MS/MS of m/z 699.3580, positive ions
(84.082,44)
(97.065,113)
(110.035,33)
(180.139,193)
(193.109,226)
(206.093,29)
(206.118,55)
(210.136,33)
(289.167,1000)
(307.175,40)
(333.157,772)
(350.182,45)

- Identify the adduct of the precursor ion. [2M+H]+
- Deduce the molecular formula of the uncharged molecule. C16H23N5O4
- Which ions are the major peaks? 350.182 C16H24N5O4+; 289.167 C15H21N4O2+; 210.136 C9H16N5O+; 206.118 C12H16NO2+; 193.109 C9H13N4O+; 180.139 C11H18NO+; 97.065 C6H9O+; 84.082 C5H10N+
- Are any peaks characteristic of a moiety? 84.082 = tetrahydropyridinium (piperidine type)
- Best-matching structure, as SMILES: CC1(C)CC1(C(=O)O)C(=O)N1CCC(n2cnc(C(N)=O)c2N)CC1
- Instrument: Bruker timsTOF Pro 2
- Collision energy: 60 eV
- CCS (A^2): 252.6
